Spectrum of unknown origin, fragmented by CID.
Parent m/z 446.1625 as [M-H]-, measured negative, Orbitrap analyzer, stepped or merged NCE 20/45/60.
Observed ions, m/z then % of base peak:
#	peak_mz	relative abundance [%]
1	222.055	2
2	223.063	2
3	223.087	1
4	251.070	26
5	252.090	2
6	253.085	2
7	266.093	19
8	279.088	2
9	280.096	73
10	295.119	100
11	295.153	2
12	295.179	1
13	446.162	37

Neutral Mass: 447.1707
Precursor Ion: C24H21FN5O3-
Fragments: 295.119 C16H15N4O2-, 266.093 C15H12N3O2-
Formula: C24H22FN5O3
Rdbe: 16
Groups: methoxy, urea, benzene ring, pyrazole, pyrimidine, aryl fluoride
Smiles: COc1ccc(-c2cc3nc4c(c(=O)n3[nH]2)CN(C(=O)NCc2cccc(F)c2)CC4)cc1
